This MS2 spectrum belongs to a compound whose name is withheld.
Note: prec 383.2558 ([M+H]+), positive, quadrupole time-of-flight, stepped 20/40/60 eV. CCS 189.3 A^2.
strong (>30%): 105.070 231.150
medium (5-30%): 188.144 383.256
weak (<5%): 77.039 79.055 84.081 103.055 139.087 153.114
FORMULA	C21H30N6O
SMILES	O=C(NC1CCN(CCc2ccccc2)CC1)N1CCCC(n2cncn2)C1
